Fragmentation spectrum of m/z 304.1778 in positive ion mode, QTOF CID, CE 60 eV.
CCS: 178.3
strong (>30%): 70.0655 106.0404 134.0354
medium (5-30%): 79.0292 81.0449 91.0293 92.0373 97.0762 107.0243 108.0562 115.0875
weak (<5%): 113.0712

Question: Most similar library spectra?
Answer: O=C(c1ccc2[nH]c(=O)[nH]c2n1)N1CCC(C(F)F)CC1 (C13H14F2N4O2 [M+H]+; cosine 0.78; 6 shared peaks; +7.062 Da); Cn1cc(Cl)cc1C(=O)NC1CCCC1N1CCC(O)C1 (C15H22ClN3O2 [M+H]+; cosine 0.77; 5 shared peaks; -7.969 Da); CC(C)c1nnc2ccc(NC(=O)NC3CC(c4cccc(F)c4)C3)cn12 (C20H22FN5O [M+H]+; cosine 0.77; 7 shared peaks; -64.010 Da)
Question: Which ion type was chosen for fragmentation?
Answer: [M+H]+
Question: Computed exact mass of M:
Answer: 303.1695
Question: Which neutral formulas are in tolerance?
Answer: C13H26N3O3P (-2.2 ppm), C15H21N5O2 (+3.3 ppm), C12H25ClF3N3 (+5.3 ppm); 16 CHNOPSFCl formulas within 10 ppm
Question: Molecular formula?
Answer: C15H21N5O2
Question: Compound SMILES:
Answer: CC(C)(C)n1cc(C#N)cc1NC(=O)NC1CCCNC1=O
